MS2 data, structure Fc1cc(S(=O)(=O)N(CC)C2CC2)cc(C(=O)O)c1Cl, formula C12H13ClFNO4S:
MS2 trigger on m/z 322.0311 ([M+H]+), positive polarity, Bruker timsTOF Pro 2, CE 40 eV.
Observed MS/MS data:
over 30%: m/z 70.065 [C4H8N+] 84.081 [C5H10N+]
5 to 30%: m/z 85.089 [C5H11N+]
up to 5%: m/z 172.980 [C7H3ClFO2+]
CCS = 164.3
